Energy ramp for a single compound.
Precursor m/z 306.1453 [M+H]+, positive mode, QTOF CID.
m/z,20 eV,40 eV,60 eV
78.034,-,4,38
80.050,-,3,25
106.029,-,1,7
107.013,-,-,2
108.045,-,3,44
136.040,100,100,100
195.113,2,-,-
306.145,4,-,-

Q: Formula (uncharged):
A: C15H19N3O4
Q: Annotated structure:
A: c1(C(=O)N(CCC)C2CC(=O)N(C)C2=O)cccn(C)c1=O
